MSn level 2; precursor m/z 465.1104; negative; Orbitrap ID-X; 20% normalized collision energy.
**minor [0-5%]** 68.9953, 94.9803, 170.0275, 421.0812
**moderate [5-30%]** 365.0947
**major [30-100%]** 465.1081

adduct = [M-H]-
formula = C22H21F3N2O4S
precursor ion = C22H20F3N2O4S-
rdbe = 12
class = Anilides
groups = amide, sulfone, alcohol, benzene ring, trifluoromethyl
smiles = FC(F)(F)c1ccccc1-c1c(C)c(C(=O)Nc2ccc(S(C)(=O)=O)cc2)cn1CCO
name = Esaxerenone
